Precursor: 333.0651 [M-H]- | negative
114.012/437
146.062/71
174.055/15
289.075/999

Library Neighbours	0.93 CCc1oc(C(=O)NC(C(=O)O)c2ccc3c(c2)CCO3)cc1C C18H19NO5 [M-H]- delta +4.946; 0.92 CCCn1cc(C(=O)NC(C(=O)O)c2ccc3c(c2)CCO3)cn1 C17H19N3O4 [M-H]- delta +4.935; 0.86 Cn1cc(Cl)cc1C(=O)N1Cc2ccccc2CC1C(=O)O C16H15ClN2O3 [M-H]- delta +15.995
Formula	C16H15ClN2O4
Fragments	289.075 C15H14ClN2O2-; 146.062 C9H8NO-; 114.012 C5H5ClN-
Groups	carboxylic acid; amide; benzene ring; aryl chloride
Smiles	Cn1cc(Cl)cc1C(=O)NC(C(=O)O)c1ccc2c(c1)CCO2
Instrument	Bruker timsTOF Pro 2
Collision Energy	stepped 20/40/60 eV
Ccs	257.9
